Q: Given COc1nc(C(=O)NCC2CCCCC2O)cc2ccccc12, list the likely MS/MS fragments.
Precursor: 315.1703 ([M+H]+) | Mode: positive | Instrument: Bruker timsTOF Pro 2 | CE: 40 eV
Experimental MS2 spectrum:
**> 30 %** 158.0607 [C10H8NO+]
**5–30 %** 95.0860 [C7H11+] 143.0371 [C9H5NO+] 176.0715 186.0558 [C11H8NO2+]
